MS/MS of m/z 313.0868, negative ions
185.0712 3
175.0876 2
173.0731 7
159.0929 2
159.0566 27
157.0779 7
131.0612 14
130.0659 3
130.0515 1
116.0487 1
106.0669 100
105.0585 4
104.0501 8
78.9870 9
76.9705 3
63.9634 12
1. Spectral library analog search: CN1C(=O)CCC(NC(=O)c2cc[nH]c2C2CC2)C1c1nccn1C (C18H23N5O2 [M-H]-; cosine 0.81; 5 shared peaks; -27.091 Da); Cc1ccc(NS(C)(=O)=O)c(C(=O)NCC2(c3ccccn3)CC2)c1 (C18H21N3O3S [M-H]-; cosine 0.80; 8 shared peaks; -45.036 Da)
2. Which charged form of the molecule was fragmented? [M-H]-
3. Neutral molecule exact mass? 314.0936
4. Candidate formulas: C13H18N2O5S (+1.4 ppm), C10H16F6O4 (-3.8 ppm), C11H15ClF4N4 (+6.2 ppm), C11H15FN6O2S (-6.5 ppm), C13H18F4O2S (-7.3 ppm); 63 CHNOPSFCl formulas within 10 ppm
5. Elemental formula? C13H18N2O5S
6. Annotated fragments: 131.0612 C8H7N2-, 106.0669 C7H8N-, 63.9634 O2S-
7. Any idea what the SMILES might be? COC(=O)C(C)NC(=O)c1cc(C)ccc1NS(C)(=O)=O
8. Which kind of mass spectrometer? Bruker timsTOF Pro 2
9. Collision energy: 60 eV
10. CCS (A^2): 171.0
